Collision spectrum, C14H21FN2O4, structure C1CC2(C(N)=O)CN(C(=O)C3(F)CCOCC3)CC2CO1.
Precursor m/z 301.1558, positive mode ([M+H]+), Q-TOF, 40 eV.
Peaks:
strong (>30%): 206.1180 [C12H16NO2+] 251.1394 [C13H19N2O3+]
medium (5-30%): 73.0448 [C4H6F+] 126.0922 [C7H12NO+] 138.0915 [C8H12NO+] 164.1075 176.1072 208.1315 [C12H18NO2+]
CCS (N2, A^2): 162.0
